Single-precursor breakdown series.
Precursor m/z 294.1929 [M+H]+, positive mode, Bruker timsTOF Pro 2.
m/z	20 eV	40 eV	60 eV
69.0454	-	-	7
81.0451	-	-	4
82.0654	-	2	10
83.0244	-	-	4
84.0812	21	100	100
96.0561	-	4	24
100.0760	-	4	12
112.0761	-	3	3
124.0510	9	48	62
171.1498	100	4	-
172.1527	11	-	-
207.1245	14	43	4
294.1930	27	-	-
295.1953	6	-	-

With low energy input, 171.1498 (C9H19N2O+) is the prominent product ion; with high energy input, 84.0812 (C5H10N+) is.
Proposed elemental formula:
C14H23N5O2
Best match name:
N-(1-methyl-1H-pyrazol-5-yl)-2-[(morpholin-4-yl)methyl]pyrrolidine-1-carboxamide
Structure, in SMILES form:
Cn1nccc1NC(=O)N1CCCC1CN1CCOCC1
